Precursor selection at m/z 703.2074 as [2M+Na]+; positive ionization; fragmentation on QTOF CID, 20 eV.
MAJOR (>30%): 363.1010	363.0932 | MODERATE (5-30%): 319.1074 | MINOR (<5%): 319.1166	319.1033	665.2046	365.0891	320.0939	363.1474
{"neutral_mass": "340.1093", "formula": "C15H20N2O5S"}
